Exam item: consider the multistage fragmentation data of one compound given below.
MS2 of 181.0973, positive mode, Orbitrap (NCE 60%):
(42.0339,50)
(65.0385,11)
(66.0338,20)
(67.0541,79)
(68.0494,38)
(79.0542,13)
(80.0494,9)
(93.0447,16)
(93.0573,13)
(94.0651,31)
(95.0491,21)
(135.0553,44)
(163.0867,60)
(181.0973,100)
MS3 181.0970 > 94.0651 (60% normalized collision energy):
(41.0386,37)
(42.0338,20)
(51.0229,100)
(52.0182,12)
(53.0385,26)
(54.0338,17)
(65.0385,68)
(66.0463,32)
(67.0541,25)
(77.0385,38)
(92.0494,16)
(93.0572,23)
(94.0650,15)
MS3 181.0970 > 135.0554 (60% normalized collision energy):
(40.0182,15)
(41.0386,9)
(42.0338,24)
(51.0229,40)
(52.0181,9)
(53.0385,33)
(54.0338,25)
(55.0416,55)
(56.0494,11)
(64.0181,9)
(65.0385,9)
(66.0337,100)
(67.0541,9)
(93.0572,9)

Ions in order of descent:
C9H13N2O2+ -(C2H6O)-> C7H7N2O+
Adduct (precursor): [M+H]+. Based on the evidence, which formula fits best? C9H12N2O2. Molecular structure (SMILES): Cn1nc(C(=O)O)c2c1CCCC2. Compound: 1-METHYL-4,5,6,7-TETRAHYDRO-1H-INDAZOLE-3-CARBOXYLIC ACID.
